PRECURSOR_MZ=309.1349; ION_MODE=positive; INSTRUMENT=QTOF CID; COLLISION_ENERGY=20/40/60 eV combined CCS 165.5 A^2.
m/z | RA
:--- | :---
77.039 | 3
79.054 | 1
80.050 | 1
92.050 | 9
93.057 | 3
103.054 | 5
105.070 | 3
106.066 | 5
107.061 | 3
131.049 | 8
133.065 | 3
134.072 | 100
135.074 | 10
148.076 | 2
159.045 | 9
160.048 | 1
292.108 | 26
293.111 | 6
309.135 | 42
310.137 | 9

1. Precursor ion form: [M+H]+
2. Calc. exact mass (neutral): 308.1273
3. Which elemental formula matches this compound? C17H16N4O2
4. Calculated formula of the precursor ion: C17H17N4O2+
5. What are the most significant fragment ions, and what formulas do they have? 292.108 C17H14N3O2+, 159.045 C10H7O2+, 134.072 C7H8N3+
6. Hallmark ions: 77.039 = phenyl
7. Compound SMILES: N(C(=O)CCc1ccc(C(N)=O)cc1)c1nc2ccccc2[nH]1
